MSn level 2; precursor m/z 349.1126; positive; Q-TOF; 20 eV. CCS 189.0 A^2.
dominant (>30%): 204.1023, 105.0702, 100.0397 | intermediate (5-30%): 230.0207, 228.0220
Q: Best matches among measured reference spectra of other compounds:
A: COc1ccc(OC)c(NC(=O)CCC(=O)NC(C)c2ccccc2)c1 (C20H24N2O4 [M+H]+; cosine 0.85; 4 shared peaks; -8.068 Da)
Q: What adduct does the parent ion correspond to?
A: [M+H]+
Q: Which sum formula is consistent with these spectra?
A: C18H18ClFN2O2
Q: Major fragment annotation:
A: 204.1023 C12H14NO2+; 105.0702 C8H9+; 100.0397 C4H6NO2+
Q: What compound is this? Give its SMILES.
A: CC(NC(=O)CCC(=O)Nc1cccc(Cl)c1F)c1ccccc1
